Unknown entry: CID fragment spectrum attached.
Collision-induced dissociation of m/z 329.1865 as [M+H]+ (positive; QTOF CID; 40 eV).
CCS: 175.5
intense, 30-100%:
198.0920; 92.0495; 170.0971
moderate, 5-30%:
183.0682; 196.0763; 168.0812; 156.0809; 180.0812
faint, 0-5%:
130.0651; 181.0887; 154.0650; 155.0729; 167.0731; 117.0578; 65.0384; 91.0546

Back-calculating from [M+H]+, 329.1865 - 1.0073 yields a neutral mass of 328.1792 Da.
Candidates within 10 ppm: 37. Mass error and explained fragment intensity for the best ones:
C19H24N2O3 +1.6 ppm, 100%
C11H28N4O5S +3.6 ppm, 76%
C17H21FN6 -5.9 ppm, 100%
C12H21FN8O2 +6.3 ppm, 80%
C15H20N8O +9.8 ppm, 100%
Both C19H24N2O3 and C17H21FN6 annotate the same product ions, yet the formula is C19H24N2O3 (+1.6 ppm, RDBE 9).
Annotated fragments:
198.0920 C13H12NO+, loss of C6H13NO2
196.0763 C13H10NO+, loss of C6H15NO2
183.0682 C12H9NO+, loss of C7H16NO2
170.0971 C12H12N+, loss of C7H13NO3
168.0812 C12H10N+, loss of C7H15NO3
156.0809 C11H10N+, loss of C8H15NO3
92.0495 C6H6N+, loss of C13H19NO3
Product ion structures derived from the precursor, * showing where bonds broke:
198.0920 *Cc1ccccc1OCc1ccccn1
196.0763 *Cc1ccccc1OCc1ccccn1
183.0682 *c1ccccc1OCc1ccccn1
92.0495 *Cc1ccccn1
This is 4-{[({2-[(pyridin-2-yl)methoxy]phenyl}methyl)amino]methyl}oxan-4-ol (C19H24N2O3): OC1(CNCc2ccccc2OCc2ccccn2)CCOCC1
